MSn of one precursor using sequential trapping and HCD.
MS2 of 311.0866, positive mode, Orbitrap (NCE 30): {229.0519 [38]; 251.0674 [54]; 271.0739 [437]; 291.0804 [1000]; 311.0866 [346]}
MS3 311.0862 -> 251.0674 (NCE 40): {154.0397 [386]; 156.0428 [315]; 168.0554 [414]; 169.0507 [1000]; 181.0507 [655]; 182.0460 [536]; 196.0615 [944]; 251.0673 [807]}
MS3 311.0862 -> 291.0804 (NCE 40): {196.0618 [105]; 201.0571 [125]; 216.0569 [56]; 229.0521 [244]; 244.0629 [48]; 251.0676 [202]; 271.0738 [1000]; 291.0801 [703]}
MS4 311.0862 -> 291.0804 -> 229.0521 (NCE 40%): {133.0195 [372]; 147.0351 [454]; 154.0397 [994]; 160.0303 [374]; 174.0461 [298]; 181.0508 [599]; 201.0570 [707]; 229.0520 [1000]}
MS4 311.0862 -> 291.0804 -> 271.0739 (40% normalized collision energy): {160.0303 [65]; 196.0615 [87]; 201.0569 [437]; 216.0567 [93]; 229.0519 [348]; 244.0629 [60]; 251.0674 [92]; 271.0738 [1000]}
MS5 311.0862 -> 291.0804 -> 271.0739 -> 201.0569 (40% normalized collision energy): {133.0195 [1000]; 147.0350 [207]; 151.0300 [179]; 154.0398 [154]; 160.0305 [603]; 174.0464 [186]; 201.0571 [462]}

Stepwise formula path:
C12H10F3N6O+ -(F3H3)-> C12H7N6O+
C12H10F3N6O+ -(FH)-> C12H9F2N6O+ -(FH)-> C12H8FN6O+
- Precursor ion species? [M+H]+
- Which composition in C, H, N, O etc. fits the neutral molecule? C12H9F3N6O
- Structure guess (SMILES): FC(F)(F)c1nn(C)cc1NC(=O)c1ccc2nncn2c1
